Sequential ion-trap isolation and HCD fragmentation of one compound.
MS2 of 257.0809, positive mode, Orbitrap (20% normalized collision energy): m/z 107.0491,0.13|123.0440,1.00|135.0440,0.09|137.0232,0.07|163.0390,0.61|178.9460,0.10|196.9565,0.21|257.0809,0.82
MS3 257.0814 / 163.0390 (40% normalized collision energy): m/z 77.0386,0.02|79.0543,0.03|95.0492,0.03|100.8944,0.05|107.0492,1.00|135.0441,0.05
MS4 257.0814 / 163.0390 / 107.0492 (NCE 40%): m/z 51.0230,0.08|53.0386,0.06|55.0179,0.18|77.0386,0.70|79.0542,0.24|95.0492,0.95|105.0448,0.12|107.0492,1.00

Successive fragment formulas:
C15H13O4+, minus C6H6O gives C9H7O3+, minus C2O2 gives C7H7O+
{"adduct": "[M+H]+", "formula": "C15H12O4", "class": "Isoflavonoids / Isoflavans", "smiles": "O=C1c2ccc(O)cc2OCC1c1ccc(O)cc1", "name": "s-dihydrodaidzein"}
